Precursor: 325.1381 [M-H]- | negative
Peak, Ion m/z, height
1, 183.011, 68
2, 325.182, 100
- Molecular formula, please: C19H22N2OS
- Instrument: Orbitrap ID-X
- CE: NCE 45%
